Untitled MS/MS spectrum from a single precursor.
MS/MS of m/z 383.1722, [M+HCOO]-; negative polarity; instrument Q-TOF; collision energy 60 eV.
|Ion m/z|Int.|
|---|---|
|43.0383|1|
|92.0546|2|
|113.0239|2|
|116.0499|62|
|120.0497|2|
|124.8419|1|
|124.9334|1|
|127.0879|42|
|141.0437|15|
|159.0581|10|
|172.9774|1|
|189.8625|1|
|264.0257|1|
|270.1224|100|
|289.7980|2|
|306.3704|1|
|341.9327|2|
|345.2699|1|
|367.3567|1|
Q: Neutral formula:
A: C19H22N4O2
Q: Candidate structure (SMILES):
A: N#CCCCn1cc(C(=O)N2CCC(CC(N)=O)C2)c2ccccc21
